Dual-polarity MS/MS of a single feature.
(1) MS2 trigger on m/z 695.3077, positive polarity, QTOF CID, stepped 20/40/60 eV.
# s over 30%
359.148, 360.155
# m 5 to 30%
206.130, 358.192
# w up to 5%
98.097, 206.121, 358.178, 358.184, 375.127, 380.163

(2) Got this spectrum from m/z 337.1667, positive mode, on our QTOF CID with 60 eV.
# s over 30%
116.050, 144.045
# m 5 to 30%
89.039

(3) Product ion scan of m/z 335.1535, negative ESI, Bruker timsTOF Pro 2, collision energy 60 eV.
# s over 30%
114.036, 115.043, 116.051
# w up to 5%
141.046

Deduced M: 336.1592 from 695.3077 as [2M+Na]+, 336.1594 from 337.1667 as [M+H]+, 336.1608 from 335.1535 as [M-H]-.
Formula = C19H20N4O2
Fragments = from the [M-H]- precursor, 141.046 C9H5N2-, 116.051 C8H6N-, 115.043 C8H5N-, 114.036 C8H4N-
Smiles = C1CN(c2cccc(CNC(=O)c3ccc4cc[nH]c4c3)n2)CCO1
Name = N-{[6-(morpholin-4-yl)pyridin-2-yl]methyl}-1H-indole-6-carboxamide
